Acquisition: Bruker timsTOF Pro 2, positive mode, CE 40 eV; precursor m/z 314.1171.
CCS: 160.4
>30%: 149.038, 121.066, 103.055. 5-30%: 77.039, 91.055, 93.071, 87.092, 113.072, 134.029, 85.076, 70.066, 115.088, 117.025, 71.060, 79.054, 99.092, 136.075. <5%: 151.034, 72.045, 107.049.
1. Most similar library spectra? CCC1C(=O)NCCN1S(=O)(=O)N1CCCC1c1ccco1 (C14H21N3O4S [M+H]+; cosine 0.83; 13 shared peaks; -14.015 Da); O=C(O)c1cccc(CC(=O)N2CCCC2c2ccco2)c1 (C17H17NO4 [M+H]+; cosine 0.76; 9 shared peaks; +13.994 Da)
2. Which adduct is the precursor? [M+H]+
3. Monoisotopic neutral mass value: 313.1096
4. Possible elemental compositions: C13H19N3O4S (+0.6 ppm), C10H20FN3O5S (-3.0 ppm), C10H18ClF2N5O2 (-6.0 ppm), C14H20NO5P (+6.1 ppm), C9H21ClN5O3P (+8.8 ppm); 47 CHNOPSFCl formulas within 10 ppm
5. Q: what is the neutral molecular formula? C13H19N3O4S
6. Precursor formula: C13H20N3O4S+
7. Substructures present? lactam; sulfonamide; piperazine; pyrrolidine; furan
8. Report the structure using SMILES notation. CC1C(=O)NCCN1S(=O)(=O)N1CCCC1c1ccco1
9. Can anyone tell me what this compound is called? 4-{[2-(furan-2-yl)pyrrolidin-1-yl]sulfonyl}-3-methylpiperazin-2-one
